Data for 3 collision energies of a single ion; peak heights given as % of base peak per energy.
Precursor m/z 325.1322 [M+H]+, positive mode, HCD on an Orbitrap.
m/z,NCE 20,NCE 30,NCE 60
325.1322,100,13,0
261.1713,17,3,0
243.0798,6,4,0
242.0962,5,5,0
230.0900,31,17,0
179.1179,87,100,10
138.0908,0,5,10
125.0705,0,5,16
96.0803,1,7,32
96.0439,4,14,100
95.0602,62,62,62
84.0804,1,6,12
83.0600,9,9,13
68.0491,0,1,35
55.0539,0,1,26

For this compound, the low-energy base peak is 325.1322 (C14H21N4O3S+) and the high-energy base peak is 96.0439 (C5H6NO+).
FORMULA	C14H20N4O3S
SMILES	Cc1cc(CN2CCC(S(=O)(=O)c3nccn3C)CC2)on1
